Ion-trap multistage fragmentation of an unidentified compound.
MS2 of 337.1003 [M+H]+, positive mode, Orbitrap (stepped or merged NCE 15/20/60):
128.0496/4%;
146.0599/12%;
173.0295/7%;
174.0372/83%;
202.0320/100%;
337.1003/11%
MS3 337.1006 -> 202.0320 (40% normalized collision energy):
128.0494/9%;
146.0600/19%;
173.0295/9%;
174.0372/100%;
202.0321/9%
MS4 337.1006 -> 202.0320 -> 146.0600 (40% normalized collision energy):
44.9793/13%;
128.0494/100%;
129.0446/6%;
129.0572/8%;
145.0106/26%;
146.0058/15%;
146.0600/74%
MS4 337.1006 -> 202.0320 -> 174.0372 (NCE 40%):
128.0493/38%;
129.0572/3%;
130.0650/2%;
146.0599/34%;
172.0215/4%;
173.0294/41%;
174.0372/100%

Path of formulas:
C19H17N2O2S+ -(C8H9NO)-> C11H8NOS+ -(C2S)-> C9H8NO+
C19H17N2O2S+ -(C8H9NO)-> C11H8NOS+ -(CO)-> C10H8NS+
formula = C19H16N2O2S
smiles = C(=O)(CSc1nccc2ccccc12)Nc1ccc(C(C)=O)cc1
